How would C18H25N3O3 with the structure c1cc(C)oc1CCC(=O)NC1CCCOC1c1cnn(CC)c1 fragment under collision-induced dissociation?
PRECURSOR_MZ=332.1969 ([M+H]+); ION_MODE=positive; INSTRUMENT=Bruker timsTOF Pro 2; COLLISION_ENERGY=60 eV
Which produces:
strong (>30%): 95.050 [C6H7O+] 109.077 [C6H9N2+] 81.045 [C4H5N2+]
medium (5-30%): 123.092 [C7H11N2+] 151.087 [C8H11N2O+] 83.049 [C5H7O+] 80.050 [C5H6N+] 179.118 [C10H15N2O+]
CCS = 173.7
